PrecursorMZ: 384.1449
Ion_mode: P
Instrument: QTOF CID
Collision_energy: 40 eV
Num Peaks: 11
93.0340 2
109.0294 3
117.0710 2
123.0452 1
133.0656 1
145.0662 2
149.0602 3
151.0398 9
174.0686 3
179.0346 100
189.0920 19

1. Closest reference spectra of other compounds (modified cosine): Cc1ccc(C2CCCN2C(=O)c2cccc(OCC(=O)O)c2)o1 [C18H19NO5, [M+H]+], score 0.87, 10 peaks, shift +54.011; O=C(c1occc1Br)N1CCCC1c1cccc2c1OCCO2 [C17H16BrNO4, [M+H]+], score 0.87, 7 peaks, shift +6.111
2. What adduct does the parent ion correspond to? [M+H]+
3. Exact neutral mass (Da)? 383.1369
4. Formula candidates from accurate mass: C21H21NO6 (+1.9 ppm), C19H23F2NO3S (+2.5 ppm), C15H22FN7S2 (+3.7 ppm); 100 CHNOPSFCl formulas within 10 ppm
5. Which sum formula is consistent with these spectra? C21H21NO6
6. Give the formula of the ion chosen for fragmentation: C21H22NO6+
7. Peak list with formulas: 189.0920 C12H13O2+, 179.0346 C9H7O4+, 174.0686 C11H10O2+, 151.0398 C8H7O3+, 109.0294 C6H5O2+
8. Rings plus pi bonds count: 12
9. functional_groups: carboxylic acid; amide; benzene ring; pyrrolidine
10. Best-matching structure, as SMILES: O=C(O)COc1cccc(C(=O)N2CCCC2c2cccc3c2OCCO3)c1
